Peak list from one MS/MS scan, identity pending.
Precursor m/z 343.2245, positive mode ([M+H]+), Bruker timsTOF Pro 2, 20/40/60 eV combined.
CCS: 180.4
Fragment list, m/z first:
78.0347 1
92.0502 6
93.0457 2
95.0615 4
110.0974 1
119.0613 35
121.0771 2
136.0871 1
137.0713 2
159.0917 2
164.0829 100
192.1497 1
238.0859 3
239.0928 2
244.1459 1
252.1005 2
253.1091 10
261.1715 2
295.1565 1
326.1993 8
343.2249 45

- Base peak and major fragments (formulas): 253.1091 C14H13N4O+, 164.0829 C8H10N3O+, 119.0613 C7H7N2+
- Interpret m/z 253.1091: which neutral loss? C4H14N2
- Assigned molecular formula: C18H26N6O
- What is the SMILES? CN(CC1CCCN(C)C1c1ccnn1C)c1ccnc(C(N)=O)c1
